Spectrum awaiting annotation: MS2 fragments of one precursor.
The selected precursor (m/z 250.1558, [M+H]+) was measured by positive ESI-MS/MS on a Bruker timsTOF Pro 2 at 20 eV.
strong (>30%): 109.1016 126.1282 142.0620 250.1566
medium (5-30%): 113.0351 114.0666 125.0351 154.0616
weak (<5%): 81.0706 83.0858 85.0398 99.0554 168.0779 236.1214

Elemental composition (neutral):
C13H19N3O2
Q: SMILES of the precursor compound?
Cc1nocc1NC(=O)NC1CC12CCCCC2
